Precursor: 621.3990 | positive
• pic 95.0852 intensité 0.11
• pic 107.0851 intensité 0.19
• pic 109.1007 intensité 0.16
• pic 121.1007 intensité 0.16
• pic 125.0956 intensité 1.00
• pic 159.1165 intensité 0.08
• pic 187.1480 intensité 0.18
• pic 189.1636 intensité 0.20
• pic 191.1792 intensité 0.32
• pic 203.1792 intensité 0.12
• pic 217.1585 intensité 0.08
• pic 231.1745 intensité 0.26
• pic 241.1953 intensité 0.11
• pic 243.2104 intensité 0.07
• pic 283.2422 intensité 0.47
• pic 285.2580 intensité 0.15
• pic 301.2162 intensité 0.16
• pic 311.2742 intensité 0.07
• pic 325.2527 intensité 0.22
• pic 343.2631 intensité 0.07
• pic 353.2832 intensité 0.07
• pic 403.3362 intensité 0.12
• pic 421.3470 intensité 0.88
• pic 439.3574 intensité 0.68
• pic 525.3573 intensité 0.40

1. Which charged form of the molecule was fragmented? [M+H]+
2. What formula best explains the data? C35H56O9
3. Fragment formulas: 439.3574 C30H47O2+; 421.3470 C30H45O+; 125.0956 C8H13O+
4. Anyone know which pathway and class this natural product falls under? Terpenoids; Triterpenoids; Dammarane and Protostane triterpenoids
5. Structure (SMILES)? C=C(C)C(O)CCC(C)(O)C1(O)CCC2(C)C1C(OC(C)=O)CC1C3(C)CCC(OC(=O)CC(=O)O)C(C)(C)C3CCC12C
6. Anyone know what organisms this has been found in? Betula pendula
7. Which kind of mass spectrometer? Orbitrap ID-X
8. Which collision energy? NCE 20%
